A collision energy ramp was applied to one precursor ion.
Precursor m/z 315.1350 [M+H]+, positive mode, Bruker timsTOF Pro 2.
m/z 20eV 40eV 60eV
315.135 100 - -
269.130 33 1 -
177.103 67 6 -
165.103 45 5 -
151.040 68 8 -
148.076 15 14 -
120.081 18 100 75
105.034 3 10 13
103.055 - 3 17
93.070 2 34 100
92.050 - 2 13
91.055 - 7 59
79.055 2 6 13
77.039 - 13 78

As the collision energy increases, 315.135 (C17H19N2O4+) gives way to 93.070 (C7H9+) as the dominant ion.
Q: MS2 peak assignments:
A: 269.130 C16H17N2O2+, 177.103 C10H13N2O+, 165.103 C9H13N2O+, 151.040 C8H7O3+, 148.076 C9H10NO+, 120.081 C8H10N+, 105.034 C7H5O+, 103.055 C8H7+
Q: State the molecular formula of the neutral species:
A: C17H18N2O4
Q: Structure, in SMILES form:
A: o1ccc2c1CCN(C(=O)c1cccc(C(C)C)n1)C2C(=O)O
